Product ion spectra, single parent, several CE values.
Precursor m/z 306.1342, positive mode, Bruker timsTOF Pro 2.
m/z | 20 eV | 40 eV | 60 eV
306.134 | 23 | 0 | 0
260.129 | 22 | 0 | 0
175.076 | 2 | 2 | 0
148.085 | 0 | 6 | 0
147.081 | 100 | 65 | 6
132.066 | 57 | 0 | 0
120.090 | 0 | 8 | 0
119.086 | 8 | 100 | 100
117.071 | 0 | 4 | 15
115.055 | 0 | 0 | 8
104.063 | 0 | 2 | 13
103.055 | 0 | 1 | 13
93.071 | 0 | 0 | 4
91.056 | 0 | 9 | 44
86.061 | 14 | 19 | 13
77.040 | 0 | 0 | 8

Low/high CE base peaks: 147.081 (C10H11O+) / 119.086 (C9H11+).
{"adduct": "[M+H]+", "fragments": "260.129 C15H18NO3+; 147.081 C10H11O+; 132.066 C5H10NO3+; 119.086 C9H11+; 117.071 C9H9+; 104.063 C8H8+; 103.055 C8H7+; 91.056 C7H7+", "formula": "C16H19NO5", "smiles": "Cc1cc2c(cc1C)OC(C(=O)N1CCOCC1C(=O)O)C2", "name": "4-(5,6-dimethyl-2,3-dihydro-1-benzofuran-2-carbonyl)morpholine-3-carboxylic acid"}
